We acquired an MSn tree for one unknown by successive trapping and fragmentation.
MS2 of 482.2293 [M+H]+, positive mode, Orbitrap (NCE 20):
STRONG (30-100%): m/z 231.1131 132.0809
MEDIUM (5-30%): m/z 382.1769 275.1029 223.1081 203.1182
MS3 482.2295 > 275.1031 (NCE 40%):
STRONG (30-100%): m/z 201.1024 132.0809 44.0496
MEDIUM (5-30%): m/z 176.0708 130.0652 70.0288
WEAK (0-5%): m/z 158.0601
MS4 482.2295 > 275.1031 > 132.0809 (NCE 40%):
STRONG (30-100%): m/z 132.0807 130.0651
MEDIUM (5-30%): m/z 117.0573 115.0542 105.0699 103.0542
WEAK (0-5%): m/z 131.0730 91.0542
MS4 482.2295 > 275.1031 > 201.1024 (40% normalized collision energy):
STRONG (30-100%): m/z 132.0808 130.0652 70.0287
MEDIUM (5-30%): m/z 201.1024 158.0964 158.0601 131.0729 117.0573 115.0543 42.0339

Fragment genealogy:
C26H32N3O6+ -(C12H17NO2)-> C14H15N2O4+ -(C5H5NO4)-> C9H10N+
C26H32N3O6+ -(C12H17NO2)-> C14H15N2O4+ -(C2H2O3)-> C12H13N2O+
Formula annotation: C26H31N3O6. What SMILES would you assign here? CC(NC(=O)C1Cc2ccccc2CN1C(=O)OC(C)(C)C)C(=O)Nc1ccc2c(c1)OCCO2.
